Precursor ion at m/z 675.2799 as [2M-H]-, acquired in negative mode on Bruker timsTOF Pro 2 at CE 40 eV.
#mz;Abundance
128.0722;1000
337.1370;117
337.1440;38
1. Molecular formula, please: C17H20F2N2O3
2. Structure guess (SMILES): O=C(O)C1CCN(C(=O)NCC2(c3ccc(F)cc3F)CC2)CC1
